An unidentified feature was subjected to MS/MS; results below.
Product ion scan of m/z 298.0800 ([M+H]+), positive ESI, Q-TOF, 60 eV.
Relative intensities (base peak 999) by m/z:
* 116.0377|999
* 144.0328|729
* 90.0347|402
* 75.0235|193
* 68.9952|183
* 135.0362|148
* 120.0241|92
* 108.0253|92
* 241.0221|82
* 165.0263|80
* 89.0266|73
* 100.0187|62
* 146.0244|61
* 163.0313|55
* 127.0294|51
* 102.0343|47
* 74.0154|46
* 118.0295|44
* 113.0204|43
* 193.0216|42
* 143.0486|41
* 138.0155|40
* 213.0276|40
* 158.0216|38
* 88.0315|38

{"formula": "C13H10F3N3O2", "smiles": "O=C(c1ccc(-c2noc(C(F)(F)F)n2)cc1)N1CCC1"}
